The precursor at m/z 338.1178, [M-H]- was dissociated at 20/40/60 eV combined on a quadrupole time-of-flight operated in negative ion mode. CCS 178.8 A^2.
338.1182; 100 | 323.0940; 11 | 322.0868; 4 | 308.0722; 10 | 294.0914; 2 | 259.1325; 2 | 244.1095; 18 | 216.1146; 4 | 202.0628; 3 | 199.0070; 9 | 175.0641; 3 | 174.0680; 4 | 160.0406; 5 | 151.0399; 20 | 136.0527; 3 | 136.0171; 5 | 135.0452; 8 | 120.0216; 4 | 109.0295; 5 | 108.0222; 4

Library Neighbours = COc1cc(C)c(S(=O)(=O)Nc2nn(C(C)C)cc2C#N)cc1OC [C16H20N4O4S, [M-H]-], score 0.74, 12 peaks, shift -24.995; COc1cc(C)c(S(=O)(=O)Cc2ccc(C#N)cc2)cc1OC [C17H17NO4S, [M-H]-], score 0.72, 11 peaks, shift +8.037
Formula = C15H21N3O4S
Rdbe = 7
Smiles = COc1cc(C)c(S(=O)(=O)Nc2ccnn2C(C)C)cc1OC
